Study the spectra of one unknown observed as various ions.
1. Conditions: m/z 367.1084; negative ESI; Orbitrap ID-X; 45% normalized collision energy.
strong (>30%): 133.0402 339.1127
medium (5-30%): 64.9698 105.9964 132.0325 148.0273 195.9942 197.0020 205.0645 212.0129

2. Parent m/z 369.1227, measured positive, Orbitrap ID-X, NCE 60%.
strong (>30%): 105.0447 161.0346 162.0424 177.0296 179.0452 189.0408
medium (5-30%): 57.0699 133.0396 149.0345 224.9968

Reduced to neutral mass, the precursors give 368.1157 from 367.1084 as [M-H]-; 368.1154 from 369.1227 as [M+H]+.
1. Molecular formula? C15H20N4O5S
2. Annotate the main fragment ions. from the [M-H]- precursor, 339.1127 C14H19N4O4S-; 212.0129 C7H6N3O3S-; 205.0645 C7H13N2O3S-; 133.0402 C7H5N2O-; 132.0325 C7H4N2O-
3. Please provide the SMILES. CC(NS(=O)(=O)c1ccc2[nH]c(=O)c(=O)[nH]c2c1)C(=O)NC(C)(C)C
4. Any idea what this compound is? N-tert-butyl-2-(2,3-dioxo-1,2,3,4-tetrahydroquinoxaline-6-sulfonamido)propanamide
